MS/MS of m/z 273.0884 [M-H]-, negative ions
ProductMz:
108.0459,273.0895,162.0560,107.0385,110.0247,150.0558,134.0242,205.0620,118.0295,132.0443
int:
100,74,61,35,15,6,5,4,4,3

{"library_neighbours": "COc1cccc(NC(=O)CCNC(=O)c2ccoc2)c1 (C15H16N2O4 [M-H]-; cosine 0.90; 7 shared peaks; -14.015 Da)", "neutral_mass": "274.0954", "candidate_formulas": "C14H14N2O4 (+1.2 ppm), C8H20Cl2N4O2 (-2.4 ppm), C7H11F5N6 (-3.1 ppm); 33 CHNOPSFCl formulas within 10 ppm", "formula": "C14H14N2O4", "rdbe": "9", "groups": "amide; phenol; benzene ring; furan", "smiles": "O=C(CCNC(=O)c1ccoc1)Nc1ccc(O)cc1", "instrument": "Bruker timsTOF Pro 2", "collision_energy": "20/40/60 eV combined", "ccs": "162.9"}
